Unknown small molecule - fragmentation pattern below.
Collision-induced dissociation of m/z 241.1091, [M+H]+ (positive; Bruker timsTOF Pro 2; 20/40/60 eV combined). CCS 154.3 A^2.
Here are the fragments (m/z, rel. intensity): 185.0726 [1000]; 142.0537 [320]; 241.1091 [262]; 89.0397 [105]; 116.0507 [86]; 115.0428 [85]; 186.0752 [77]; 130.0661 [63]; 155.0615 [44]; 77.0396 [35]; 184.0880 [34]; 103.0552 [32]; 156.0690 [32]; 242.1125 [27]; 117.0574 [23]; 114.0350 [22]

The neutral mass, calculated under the [M+H]+ assumption, is 241.1091 - 1.0073 = 240.1018 Da.
15 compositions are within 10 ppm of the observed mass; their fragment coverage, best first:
C13H12N4O +3.0 ppm, 94%
C5H14ClFN8 +1.8 ppm, 67%
C10H13FN4O2 -1.8 ppm, 21%
C13H12N4O explains the most fragment signal, so it is taken as the formula (+3.0 ppm, 10 rings plus double bonds).
The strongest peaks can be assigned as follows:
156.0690 C10H8N2+, loss of C3H5N2O
155.0615 C10H7N2+, loss of C3H6N2O
142.0537 C9H6N2+, loss of C4H7N2O
77.0396 C6H5+, loss of C7H8N4O; phenyl
Fragment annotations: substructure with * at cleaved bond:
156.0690 *c1cc(C)n(-c2ccccc2)n1
155.0615 *c1cc(C)n(-c2ccccc2)n1
142.0537 *c1cc(*)n(-c2ccccc2)n1
77.0396 *c1ccccc1
This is 3-methyl-5-(5-methyl-1-phenyl-1H-pyrazol-3-yl)-1,2,4-oxadiazole (C13H12N4O): Cc1noc(-c2cc(C)n(-c3ccccc3)n2)n1
